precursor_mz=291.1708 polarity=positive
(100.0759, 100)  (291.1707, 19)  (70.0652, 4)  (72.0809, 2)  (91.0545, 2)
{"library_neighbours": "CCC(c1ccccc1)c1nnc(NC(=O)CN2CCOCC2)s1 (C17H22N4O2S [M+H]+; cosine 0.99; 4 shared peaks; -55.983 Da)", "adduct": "[M+H]+", "neutral_mass": "290.1630", "formula": "C16H22N2O3", "fragments": "100.0759 C5H10NO+; 70.0652 C4H8N+", "rdbe": "7", "smiles": "COc1cccc(C2(NC(=O)CN3CCOCC3)CC2)c1", "instrument": "Bruker timsTOF Pro 2", "collision_energy": "stepped 20/40/60 eV", "ccs": "169.9"}
